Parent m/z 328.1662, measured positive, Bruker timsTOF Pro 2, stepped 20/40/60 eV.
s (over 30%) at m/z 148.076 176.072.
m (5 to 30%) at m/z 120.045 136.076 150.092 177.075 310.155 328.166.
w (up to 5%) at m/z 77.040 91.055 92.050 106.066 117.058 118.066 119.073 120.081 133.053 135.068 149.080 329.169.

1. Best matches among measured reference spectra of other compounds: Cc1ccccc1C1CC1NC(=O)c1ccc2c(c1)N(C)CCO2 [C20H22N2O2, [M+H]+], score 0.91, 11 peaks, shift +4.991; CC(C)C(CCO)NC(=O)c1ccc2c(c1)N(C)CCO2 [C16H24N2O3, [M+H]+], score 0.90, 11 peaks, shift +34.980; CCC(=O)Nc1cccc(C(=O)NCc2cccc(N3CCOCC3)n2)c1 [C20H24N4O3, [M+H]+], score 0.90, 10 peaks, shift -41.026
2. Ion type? [M+H]+
3. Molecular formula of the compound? C18H21N3O3
4. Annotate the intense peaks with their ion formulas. 176.072 C10H10NO2+; 148.076 C9H10NO+; 136.076 C8H10NO+
5. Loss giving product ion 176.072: C8H12N2O
6. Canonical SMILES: CN1CCOc2ccc(C(=O)NCC(CO)c3cccnc3)cc21
